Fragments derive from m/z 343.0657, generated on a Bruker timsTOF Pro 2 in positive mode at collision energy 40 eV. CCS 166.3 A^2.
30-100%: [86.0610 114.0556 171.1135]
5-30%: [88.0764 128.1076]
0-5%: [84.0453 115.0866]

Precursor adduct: [M+H]+. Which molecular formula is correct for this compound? C14H19BrN2O3. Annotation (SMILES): CC(CNC(=O)N1CCCCO1)Oc1ccccc1Br.
